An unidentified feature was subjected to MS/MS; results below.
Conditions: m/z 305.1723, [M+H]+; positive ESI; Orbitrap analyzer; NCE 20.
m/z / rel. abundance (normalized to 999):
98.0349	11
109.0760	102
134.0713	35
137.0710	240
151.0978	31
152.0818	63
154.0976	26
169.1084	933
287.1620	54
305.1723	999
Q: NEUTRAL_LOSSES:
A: H2O (water) to 287.1620
Q: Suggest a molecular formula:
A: C14H20N6O2
Q: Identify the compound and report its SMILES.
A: Cc1cc(C)n(CC(=O)NCC2CCC(c3ncn[nH]3)O2)n1
